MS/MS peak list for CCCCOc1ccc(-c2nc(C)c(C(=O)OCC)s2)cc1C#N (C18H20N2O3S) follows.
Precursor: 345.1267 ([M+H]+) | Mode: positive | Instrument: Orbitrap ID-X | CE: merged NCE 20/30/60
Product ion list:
strong (>30%): 345.126 [C18H21N2O3S+] 289.064 [C14H13N2O3S+] 261.033 [C12H9N2O3S+] 217.043 [C11H9N2OS+]
medium (5-30%): 209.048 145.039 73.010 44.979
